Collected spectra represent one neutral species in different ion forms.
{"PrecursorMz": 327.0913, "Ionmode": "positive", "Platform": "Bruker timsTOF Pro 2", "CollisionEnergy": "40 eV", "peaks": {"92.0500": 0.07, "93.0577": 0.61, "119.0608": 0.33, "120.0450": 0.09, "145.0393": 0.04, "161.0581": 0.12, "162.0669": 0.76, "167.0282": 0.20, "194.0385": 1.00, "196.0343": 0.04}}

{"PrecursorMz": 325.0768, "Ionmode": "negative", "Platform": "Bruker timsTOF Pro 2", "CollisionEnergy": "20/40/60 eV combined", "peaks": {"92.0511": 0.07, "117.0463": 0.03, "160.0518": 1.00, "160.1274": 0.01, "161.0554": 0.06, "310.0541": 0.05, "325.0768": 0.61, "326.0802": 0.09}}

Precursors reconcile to 326.0840 from 327.0913 as [M+H]+, 326.0841 from 325.0768 as [M-H]-.
Which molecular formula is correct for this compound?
C16H14N4O2S
Assigned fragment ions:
from the [M+H]+ precursor, 194.0385 C8H8N3OS+, 120.0450 C7H6NO+, 119.0608 C7H7N2+, 93.0577 C6H7N+, 92.0500 C6H6N+
Which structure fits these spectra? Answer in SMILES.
COc1ccc(-c2nsc(NC(=O)c3ccc(C)nc3)n2)cc1
